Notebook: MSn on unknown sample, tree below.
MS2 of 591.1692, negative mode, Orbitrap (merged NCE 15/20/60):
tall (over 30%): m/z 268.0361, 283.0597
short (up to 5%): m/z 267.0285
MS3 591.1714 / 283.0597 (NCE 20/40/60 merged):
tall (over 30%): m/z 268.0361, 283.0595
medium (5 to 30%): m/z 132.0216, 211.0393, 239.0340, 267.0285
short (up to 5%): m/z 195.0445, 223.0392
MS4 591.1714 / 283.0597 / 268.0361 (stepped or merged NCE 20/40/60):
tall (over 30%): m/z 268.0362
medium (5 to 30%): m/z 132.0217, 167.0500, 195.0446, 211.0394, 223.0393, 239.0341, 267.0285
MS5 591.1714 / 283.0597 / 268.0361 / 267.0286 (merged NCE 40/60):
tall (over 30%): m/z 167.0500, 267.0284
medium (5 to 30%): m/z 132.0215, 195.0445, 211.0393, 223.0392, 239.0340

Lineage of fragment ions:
C28H31O14-, minus C12H20O9 gives C16H11O5-, minus CH3 gives C15H8O5-, minus H gives C15H7O5-
ADDUCT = [M-H]-
FORMULA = C28H32O14
SMILES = COc1ccc(-c2coc3cc(OC4OC(COC5OC(C)C(O)C(O)C5O)C(O)C(O)C4O)cc(O)c3c2=O)cc1
